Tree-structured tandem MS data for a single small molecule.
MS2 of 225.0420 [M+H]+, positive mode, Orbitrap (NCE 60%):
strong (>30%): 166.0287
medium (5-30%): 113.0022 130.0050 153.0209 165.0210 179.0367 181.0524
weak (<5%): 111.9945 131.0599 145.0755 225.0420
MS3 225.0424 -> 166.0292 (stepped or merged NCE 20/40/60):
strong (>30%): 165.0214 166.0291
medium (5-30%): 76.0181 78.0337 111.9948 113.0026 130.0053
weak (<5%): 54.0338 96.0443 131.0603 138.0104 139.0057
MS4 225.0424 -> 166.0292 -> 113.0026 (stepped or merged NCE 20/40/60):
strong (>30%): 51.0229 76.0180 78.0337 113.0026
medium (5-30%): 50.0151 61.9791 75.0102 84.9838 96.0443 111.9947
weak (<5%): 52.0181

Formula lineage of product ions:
C10H10ClN2O2+ -(C2H3O2)-> C8H7ClN2+ -(C3H3N)-> C5H4ClN+
FORMULA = C10H9ClN2O2
SMILES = CCc1nc2ccc(Cl)cn2c1C(=O)O
NAME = 6-chloro-2-ethylimidazo[1,2-a]pyridine-3-carboxylic acid
